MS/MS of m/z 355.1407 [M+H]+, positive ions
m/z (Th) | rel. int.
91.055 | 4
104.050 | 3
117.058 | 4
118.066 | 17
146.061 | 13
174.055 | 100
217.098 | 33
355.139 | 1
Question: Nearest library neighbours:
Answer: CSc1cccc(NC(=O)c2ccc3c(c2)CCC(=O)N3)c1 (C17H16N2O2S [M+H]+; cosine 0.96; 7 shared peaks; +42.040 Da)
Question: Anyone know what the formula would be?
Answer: C18H18N4O4
Question: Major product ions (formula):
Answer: 217.098 C12H13N2O2+, 174.055 C10H8NO2+, 146.061 C9H8NO+, 118.066 C8H8N+, 91.055 C7H7+
Question: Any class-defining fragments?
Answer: 91.055 = benzyl/tropylium
Question: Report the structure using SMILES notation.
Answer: O=C1CCc2cc(C(=O)NCCNc3ccccc3[N+](=O)[O-])ccc2N1
Question: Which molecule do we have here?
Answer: N-{2-[(2-nitrophenyl)amino]ethyl}-2-oxo-1,2,3,4-tetrahydroquinoline-6-carboxamide
Question: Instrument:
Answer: Bruker timsTOF Pro 2
Question: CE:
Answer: stepped 20/40/60 eV
Question: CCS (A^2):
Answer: 190.9
